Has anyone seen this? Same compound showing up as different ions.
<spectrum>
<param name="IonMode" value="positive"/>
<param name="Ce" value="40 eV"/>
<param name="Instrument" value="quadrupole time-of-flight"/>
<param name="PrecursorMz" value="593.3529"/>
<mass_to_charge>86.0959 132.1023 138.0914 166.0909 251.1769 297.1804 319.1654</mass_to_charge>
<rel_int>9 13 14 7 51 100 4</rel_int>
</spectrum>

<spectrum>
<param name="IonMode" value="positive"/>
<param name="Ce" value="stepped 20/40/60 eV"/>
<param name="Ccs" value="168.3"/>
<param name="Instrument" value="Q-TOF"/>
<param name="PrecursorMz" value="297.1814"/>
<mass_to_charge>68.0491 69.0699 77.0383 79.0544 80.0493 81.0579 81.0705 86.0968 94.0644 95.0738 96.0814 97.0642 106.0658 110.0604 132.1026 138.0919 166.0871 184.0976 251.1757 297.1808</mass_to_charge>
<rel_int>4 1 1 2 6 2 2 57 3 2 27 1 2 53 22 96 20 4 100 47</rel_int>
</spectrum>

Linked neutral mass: 296.1728 from 593.3529 as [2M+H]+, 296.1741 from 297.1814 as [M+H]+
FORMULA: C15H24N2O4
FRAGMENTS: from the [M+H]+ precursor, 251.1757 C14H23N2O2+; 138.0919 C8H12NO+; 110.0604 C6H8NO+; 96.0814 C6H10N+; 86.0968 C5H12N+
SMILES: CCC(C)C(NC(=O)C(C)Cc1c(C)noc1C)C(=O)O
NAME: (2S,3S)-2-{2-[(3,5-dimethyl-1,2-oxazol-4-yl)methyl]propanamido}-3-methylpentanoic acid
